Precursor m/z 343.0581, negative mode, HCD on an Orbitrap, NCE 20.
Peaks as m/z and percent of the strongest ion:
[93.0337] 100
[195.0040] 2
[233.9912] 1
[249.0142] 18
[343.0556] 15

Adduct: [M-H]-
Formula: C17H16N2O2S2
Groups: amide; thioether; benzene ring; thiazole
Smiles: CSc1ccc2nc(NC(=O)CCOc3ccccc3)sc2c1
